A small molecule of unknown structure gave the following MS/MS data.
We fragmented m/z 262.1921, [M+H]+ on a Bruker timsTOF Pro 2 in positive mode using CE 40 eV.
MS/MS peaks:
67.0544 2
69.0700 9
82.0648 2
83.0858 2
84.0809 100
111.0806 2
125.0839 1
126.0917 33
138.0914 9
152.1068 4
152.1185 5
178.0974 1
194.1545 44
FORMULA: C15H23N3O
SMILES: CC(CC(=O)N1CCCC1Cn1cccn1)C1CC1
NAME: 3-cyclopropyl-1-{2-[(1H-pyrazol-1-yl)methyl]pyrrolidin-1-yl}butan-1-one
